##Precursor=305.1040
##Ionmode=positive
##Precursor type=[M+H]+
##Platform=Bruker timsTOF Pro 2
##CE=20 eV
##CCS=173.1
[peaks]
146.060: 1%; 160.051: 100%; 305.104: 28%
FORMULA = C17H12N4O2
PRECURSOR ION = C17H13N4O2+
SMILES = Cc1ccn2ncc(C(=O)Oc3cnc4ccccc4c3)c2n1
